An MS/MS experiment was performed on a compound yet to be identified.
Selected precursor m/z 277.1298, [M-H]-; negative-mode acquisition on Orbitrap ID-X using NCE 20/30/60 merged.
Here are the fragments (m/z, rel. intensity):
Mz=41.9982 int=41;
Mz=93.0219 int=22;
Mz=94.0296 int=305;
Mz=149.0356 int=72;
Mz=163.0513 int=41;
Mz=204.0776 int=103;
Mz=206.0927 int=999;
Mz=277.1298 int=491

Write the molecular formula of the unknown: C13H18N4O3. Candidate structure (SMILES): N(CC)C(=O)N1CCN(C(=O)c2cncc(O)c2)CC1.
